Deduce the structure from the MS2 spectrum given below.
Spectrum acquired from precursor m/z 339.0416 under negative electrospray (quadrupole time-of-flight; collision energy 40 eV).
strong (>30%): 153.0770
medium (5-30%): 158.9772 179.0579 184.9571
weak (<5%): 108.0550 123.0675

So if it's [M-H]-, the molecule itself is 339.0416 + 1.0073 = 340.0489 Da.
formula_candidates=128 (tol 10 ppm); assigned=C14H14Cl2N4O2; error=-1.5 ppm; rdbe=9
Assigned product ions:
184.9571 C8H3Cl2O-, loss of C6H10N4O
179.0579 C7H7N4O2-, loss of C7H6Cl2
158.9772 C7H5Cl2-, loss of C7H8N4O2
153.0770 C6H9N4O-, loss of C8H4Cl2O
123.0675 C5H7N4-, loss of C9H6Cl2O2
108.0550 C5H6N3-, loss of C9H7Cl2NO2
Bond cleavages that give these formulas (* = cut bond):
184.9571 *C(=O)Cc1cc(Cl)ccc1Cl
179.0579 *C(=O)NC1CCOC1c1ncn[nH]1
158.9772 *Cc1cc(Cl)ccc1Cl
153.0770 *NC1CCOC1c1ncn[nH]1
Verdict: O=C(Cc1cc(Cl)ccc1Cl)NC1CCOC1c1ncn[nH]1 (formula C14H14Cl2N4O2).
